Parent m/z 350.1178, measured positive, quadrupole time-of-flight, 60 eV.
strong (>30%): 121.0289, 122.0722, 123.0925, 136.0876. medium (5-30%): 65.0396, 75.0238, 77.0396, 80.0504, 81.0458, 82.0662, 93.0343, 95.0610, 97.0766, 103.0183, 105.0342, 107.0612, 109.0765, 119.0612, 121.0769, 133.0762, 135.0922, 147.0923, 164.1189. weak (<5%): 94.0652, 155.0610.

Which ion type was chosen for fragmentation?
[M+H]+
Give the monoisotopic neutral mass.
349.1096
Identify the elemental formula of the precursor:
C16H20N3O4S+
Product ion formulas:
136.0876 C7H10N3+; 123.0925 C7H11N2+; 122.0722 C6H8N3+; 121.0289 C7H5O2+; 109.0765 C6H9N2+
Write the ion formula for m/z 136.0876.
C7H10N3+
Determine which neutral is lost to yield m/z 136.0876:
C9H10O4S
Key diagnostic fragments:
105.0342 = benzoyl
Deduce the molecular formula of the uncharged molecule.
C16H19N3O4S
Sum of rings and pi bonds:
9
Predicted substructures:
carboxylic acid, sulfonamide, benzene ring, pyrrolidine, pyrazole
Write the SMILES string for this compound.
Cc1c(C2CCCN2S(=O)(=O)c2cccc(C(=O)O)c2)cnn1C
Common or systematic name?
3-{[2-(1,5-dimethyl-1H-pyrazol-4-yl)pyrrolidin-1-yl]sulfonyl}benzoic acid
